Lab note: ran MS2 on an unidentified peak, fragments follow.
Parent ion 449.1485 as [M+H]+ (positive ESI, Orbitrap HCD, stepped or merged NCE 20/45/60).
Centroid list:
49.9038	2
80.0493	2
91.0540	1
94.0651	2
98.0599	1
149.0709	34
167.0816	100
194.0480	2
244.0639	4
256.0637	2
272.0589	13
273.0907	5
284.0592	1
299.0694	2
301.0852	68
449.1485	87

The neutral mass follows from [M+H]+ as 449.1485 - 1.0073 = 448.1412 Da.
Of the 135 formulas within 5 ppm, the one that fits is C23H21ClN6O2 (-0.5 ppm, RDBE 16).
Major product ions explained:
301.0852 C15H14ClN4O+, loss of C8H8N2O
272.0589 C14H11ClN3O+, loss of C9H11N3O
244.0639 C13H11ClN3+, loss of C10H11N3O2
149.0709 C8H9N2O+, loss of C15H13ClN4O
For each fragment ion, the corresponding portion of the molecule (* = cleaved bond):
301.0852 *N1CCc2c(nc3cc(-c4ccccc4Cl)[nH]n3c2=O)C1
149.0709 *C(=O)c1n[nH]c2c1CCCC2
Result: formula C23H21ClN6O2, SMILES O=C(c1n[nH]c2c1CCCC2)N1CCc2c(nc3cc(-c4ccccc4Cl)[nH]n3c2=O)C1
